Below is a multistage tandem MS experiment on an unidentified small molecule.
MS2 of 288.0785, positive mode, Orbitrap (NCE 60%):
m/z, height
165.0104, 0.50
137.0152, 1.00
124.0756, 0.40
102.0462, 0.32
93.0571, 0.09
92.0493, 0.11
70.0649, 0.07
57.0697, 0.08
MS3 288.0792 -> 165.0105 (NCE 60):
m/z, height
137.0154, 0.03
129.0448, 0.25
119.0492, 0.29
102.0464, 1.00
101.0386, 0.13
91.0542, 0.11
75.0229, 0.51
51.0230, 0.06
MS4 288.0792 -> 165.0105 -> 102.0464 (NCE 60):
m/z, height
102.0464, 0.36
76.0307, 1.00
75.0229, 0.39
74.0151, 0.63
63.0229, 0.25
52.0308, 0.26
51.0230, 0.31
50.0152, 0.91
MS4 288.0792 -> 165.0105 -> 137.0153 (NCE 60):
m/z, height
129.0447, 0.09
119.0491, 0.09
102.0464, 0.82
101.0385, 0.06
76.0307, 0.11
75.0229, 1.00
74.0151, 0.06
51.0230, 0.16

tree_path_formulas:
C16H15ClNO2+ -(C7H9NO)-> C9H6ClO+ -(CClO)-> C8H6+
C16H15ClNO2+ -(C7H9NO)-> C9H6ClO+ -(CO)-> C8H6Cl+
Adduct: [M+H]+
Formula: C16H14ClNO2
Smiles: COc1cccc(NC(=O)C=Cc2ccc(Cl)cc2)c1
